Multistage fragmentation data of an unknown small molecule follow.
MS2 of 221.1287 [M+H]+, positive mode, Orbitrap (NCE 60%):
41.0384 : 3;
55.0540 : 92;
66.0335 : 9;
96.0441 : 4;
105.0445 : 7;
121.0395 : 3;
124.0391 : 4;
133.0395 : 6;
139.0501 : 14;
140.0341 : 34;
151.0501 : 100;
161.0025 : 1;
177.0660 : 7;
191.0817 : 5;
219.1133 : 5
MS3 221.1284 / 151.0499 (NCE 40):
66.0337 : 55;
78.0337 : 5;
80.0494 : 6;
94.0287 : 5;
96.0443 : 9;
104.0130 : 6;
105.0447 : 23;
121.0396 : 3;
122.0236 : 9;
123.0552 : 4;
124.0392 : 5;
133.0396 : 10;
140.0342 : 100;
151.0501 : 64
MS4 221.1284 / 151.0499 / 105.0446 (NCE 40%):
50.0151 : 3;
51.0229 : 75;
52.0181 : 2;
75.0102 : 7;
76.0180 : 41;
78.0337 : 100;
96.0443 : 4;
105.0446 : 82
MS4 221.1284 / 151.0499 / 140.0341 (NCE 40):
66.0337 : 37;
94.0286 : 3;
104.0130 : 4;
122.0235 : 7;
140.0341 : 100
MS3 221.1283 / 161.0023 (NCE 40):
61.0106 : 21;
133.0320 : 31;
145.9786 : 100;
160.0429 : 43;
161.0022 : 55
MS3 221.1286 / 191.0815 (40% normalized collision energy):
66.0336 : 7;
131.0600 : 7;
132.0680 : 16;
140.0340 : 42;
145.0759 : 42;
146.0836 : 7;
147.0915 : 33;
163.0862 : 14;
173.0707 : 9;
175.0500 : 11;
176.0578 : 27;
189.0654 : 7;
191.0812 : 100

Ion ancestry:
C12H17N2O2+, minus C5H10 gives C7H7N2O2+, minus CH2O2 gives C6H5N2+
C12H17N2O2+, minus C2H6 gives C10H11N2O2+
FORMULA: C12H16N2O2
SMILES: CC1CCCN(c2cc(C(=O)O)ccn2)C1
